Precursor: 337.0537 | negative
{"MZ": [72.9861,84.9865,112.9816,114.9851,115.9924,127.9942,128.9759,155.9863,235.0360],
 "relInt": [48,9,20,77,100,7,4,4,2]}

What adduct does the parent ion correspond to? [M-H]-
State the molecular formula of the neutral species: C14H15ClN4O2S
Rings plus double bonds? 9
Annotated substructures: amide, thioether, benzene ring, aryl chloride
Tentative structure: O=C(CSc1n[nH]c(=O)[nH]1)NC1(c2ccc(Cl)cc2)CCC1
Which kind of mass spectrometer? Bruker timsTOF Pro 2
Energy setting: 60 eV
Collision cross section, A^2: 176.9
